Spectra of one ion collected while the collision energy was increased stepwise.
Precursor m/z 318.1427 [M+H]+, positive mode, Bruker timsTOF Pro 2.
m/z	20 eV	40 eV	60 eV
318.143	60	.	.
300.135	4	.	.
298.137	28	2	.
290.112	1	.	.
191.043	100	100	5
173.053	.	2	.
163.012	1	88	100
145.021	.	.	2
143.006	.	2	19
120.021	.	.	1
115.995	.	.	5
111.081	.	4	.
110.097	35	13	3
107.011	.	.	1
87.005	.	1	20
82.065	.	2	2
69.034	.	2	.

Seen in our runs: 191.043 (C7H6F3N2O+) tops the low-energy scan, 163.012 (C5H2F3N2O+) tops the high-energy scan.
1. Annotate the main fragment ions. 298.137 C14H18F2N3O2+; 191.043 C7H6F3N2O+; 163.012 C5H2F3N2O+; 110.097 C7H12N+
2. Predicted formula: C14H18F3N3O2
3. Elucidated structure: CCn1cc(C(=O)N2CCCC3OCCC32)c(C(F)(F)F)n1
